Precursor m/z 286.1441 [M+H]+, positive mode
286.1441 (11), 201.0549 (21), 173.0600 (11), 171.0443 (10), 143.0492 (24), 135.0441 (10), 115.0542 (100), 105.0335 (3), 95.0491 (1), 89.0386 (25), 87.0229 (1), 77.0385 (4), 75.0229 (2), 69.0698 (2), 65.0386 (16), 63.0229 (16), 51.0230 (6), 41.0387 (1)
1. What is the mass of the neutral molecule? 285.1365
2. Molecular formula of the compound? C17H19NO3
3. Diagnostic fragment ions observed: 77.0385 = phenyl
4. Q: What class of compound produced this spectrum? Alkaloids and derivatives
5. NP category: Alkaloids; Lysine alkaloids; Piperidine alkaloids
6. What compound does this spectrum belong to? piperine
7. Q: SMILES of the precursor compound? O=C(C=CC=Cc1ccc2c(c1)OCO2)N1CCCCC1
8. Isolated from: Piper nigrum, Piper longum, Piper retrofractum, Piper guineense and 13 more
9. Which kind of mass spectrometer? Orbitrap ID-X, MSn scans merged into one pseudo-MS2
10. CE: merged NCE 20/30/40/60
